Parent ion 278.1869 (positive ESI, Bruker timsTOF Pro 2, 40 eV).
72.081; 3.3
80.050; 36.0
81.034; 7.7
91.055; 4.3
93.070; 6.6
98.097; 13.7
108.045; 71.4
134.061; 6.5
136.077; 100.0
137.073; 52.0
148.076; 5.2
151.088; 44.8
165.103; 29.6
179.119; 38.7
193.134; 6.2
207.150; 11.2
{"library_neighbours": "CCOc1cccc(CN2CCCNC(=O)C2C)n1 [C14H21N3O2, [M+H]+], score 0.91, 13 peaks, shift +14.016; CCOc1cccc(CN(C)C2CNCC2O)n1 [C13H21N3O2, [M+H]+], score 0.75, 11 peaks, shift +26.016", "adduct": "[M+H]+", "candidate_formulas": "C8H23N9S (-0.3 ppm), C15H23N3O2 (+2.2 ppm), C14H28ClNO2 (-4.4 ppm), C8H20FN9O (+7.7 ppm); 7 CHNOPSFCl formulas within 10 ppm", "formula": "C15H23N3O2", "precursor_ion": "C15H24N3O2+", "fragments": "179.119 C10H15N2O+, 165.103 C9H13N2O+, 151.088 C8H11N2O+, 137.073 C7H9N2O+, 136.077 C8H10NO+, 108.045 C6H6NO+, 98.097 C6H12N+, 80.050 C5H6N+", "smiles": "CCOc1cccc(CN2CCCNC(=O)C2CC)n1"}
